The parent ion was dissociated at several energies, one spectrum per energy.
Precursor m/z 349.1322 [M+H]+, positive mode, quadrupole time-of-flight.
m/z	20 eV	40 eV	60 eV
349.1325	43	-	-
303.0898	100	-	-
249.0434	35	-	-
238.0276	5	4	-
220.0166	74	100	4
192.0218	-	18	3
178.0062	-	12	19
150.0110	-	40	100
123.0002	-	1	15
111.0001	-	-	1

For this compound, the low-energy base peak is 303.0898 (C16H16ClN2O2+) and the high-energy base peak is 150.0110 (C8H5ClN+).
- Peak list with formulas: 303.0898 C16H16ClN2O2+; 249.0434 C12H10ClN2O2+; 220.0166 C11H7ClNO2+; 192.0218 C10H7ClNO+; 178.0062 C9H5ClNO+; 150.0110 C8H5ClN+
- Predicted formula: C18H21ClN2O3
- Which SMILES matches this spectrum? CCOC1CCN(C(=O)c2nc(-c3ccc(Cl)cc3)oc2C)CC1
